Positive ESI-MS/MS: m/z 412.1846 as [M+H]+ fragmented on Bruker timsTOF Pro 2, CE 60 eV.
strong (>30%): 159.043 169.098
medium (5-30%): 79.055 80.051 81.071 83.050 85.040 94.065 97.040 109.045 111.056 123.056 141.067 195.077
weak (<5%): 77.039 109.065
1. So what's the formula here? C20H24F3N3O3
2. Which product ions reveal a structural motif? 77.039 = phenyl
3. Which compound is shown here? 1-{2-methyl-2-[4-(trifluoromethyl)phenyl]propyl}-3-[5-(oxan-4-yl)-1,2-oxazol-3-yl]urea
4. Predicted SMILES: C1COCCC1c1cc(NC(=O)NCC(C)(C)c2ccc(C(F)(F)F)cc2)no1
